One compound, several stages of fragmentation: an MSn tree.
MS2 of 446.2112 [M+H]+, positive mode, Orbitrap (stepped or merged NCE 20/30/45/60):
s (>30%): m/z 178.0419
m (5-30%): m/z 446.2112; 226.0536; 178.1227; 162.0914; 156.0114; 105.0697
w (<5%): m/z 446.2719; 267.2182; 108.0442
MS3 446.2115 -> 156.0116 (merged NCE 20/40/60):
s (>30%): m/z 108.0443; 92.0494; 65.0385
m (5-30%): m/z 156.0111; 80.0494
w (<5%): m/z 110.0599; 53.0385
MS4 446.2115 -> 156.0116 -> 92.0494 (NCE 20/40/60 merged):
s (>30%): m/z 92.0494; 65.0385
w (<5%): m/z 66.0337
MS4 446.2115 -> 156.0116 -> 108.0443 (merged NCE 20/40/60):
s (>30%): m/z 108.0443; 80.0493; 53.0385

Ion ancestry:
C23H32N3O4S+ -(C17H26N2O2)-> C6H6NO2S+ -(O2S)-> C6H6N+
C23H32N3O4S+ -(C17H26N2O2)-> C6H6NO2S+ -(OS)-> C6H6NO+
FORMULA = C23H31N3O4S
SMILES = CC(C)C(=O)Nc1ccc(S(=O)(=O)NCCCN2CCOC(c3ccccc3)C2)cc1
